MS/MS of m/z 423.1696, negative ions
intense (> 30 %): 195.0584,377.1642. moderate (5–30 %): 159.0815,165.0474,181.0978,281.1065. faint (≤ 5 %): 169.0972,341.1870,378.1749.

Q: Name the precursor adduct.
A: [M+HCOO]-
Q: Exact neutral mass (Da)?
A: 378.1710
Q: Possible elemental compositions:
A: C20H27ClN2O3 (+1.0 ppm), C18H24ClFN6 (-5.6 ppm), C16H23FN8S (-9.6 ppm); 86 CHNOPSFCl formulas within 10 ppm
Q: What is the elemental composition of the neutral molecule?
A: C20H27ClN2O3
Q: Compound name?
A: N-{[4-(4-chlorophenyl)oxan-4-yl]methyl}-2-(cyclopentylformamido)acetamide
Q: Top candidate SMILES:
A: O=C(CNC(=O)C1CCCC1)NCC1(c2ccc(Cl)cc2)CCOCC1
Q: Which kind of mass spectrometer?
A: Bruker timsTOF Pro 2
Q: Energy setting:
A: 40 eV
Q: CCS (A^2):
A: 198.9
